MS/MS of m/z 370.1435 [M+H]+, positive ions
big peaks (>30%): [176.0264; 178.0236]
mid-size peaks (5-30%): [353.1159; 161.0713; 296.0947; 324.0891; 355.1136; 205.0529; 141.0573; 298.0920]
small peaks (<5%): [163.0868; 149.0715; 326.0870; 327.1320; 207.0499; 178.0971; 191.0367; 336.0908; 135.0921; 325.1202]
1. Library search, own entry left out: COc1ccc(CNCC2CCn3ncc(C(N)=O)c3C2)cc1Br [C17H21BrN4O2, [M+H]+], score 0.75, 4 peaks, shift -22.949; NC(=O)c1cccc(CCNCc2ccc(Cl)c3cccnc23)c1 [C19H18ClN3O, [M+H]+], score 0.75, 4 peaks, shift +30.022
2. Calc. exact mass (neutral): 369.1356
3. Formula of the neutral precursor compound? C19H20ClN5O
4. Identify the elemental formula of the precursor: C19H21ClN5O+
5. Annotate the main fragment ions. 353.1159 C19H18ClN4O+; 324.0891 C18H15ClN3O+; 296.0947 C17H15ClN3+; 205.0529 C11H10ClN2+; 176.0264 C10H7ClN+; 163.0868 C9H11N2O+; 161.0713 C9H9N2O+; 141.0573 C10H7N+
6. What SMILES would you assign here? NC(=O)c1cnn2c1CC(CNCc1cc(Cl)cc3cccnc13)CC2
7. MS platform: Bruker timsTOF Pro 2
8. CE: 40 eV
9. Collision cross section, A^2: 182.4
